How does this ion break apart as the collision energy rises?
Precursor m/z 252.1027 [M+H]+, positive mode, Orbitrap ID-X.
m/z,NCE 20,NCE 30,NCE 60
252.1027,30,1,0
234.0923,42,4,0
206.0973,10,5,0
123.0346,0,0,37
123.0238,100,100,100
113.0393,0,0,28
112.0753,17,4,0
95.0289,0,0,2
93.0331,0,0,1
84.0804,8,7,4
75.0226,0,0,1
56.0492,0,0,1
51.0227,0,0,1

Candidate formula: C13H14FNO3. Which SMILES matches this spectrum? O=C(O)C1CCCN(C(=O)c2ccc(F)cc2)C1.
